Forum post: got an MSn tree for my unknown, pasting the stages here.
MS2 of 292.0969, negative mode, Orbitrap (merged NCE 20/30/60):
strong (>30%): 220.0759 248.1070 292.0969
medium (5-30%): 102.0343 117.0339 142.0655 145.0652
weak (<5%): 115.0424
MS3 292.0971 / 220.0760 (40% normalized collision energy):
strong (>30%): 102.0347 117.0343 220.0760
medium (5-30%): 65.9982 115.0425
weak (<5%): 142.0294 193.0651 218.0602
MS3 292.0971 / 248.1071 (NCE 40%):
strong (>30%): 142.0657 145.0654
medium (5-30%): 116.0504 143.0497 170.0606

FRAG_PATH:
C18H14NO3-, minus C3H4O2 gives C15H10NO-
C18H14NO3-, minus CO2 gives C17H14NO-
1. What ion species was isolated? [M-H]-
2. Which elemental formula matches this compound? C18H15NO3
3. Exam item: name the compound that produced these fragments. oxaprozin
4. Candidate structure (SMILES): O=C(O)CCc1nc(-c2ccccc2)c(-c2ccccc2)o1
